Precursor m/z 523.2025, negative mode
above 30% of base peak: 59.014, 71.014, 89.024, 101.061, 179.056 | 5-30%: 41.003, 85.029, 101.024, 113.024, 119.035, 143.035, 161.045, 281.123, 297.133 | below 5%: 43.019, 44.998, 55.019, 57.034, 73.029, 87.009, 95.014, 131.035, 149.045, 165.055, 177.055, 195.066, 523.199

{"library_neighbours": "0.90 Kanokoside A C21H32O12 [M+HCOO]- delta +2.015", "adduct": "[M+HCOO]-", "neutral_mass": "478.2050", "formula": "C21H34O12", "precursor_ion": "C22H35O14-", "diagnostic_ions": "113.024 = hexuronic-acid or hexose ring fragment; 59.014 = acetate or sugar cross-ring ion", "class": "Prenol lipids / Terpene glycosides", "np_class": "Terpenoids > Monoterpenoids", "smiles": "CC(C)CC(=O)OC1OC=C(COC2OC(CO)C(O)C(O)C2O)C2CC(O)C(O)(CO)C12", "name": "Kanokoside B", "instrument": "Orbitrap ID-X, MSn scans merged into one pseudo-MS2", "collision_energy": "stepped or merged NCE 15/20/30/40/60"}
